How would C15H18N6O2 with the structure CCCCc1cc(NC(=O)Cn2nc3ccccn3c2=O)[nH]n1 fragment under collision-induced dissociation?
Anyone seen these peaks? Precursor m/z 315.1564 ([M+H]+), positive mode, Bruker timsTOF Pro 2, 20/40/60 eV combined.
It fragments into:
mass | height | ion
:-: | :-: | :-:
315.157 | 51 | C15H19N6O2+
221.104 | 42 | 
166.098 | 24 | C8H12N3O+
152.119 | 13 | C8H14N3+
150.103 | 38 | C8H12N3+
148.051 | 100 | C7H6N3O+
140.119 | 32 | C7H14N3+
136.051 | 6 | C6H6N3O+
122.035 | 7 | C5H4N3O+
120.032 | 9 | 
110.035 | 6 | C4H4N3O+
105.045 | 10 | C6H5N2+
96.059 | 6 | 
95.061 | 41 | C5H7N2+
92.037 | 8 | C5H4N2+
78.034 | 70 | C5H4N+
